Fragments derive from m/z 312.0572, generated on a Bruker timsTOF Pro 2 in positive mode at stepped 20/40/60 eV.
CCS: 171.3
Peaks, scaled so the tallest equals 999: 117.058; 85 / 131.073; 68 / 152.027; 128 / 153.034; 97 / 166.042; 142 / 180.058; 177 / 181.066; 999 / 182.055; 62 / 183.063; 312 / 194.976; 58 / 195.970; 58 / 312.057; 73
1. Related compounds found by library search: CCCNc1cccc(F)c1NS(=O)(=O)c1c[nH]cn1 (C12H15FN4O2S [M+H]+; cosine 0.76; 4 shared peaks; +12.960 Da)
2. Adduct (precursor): [M+H]+
3. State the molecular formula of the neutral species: C13H14ClN3O2S
4. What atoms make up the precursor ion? C13H15ClN3O2S+
5. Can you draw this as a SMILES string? O=S(=O)(c1c[nH]cn1)N1CCCCc2cc(Cl)ccc21
6. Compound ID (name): 7-chloro-1-(1H-imidazole-4-sulfonyl)-2,3,4,5-tetrahydro-1H-1-benzazepine
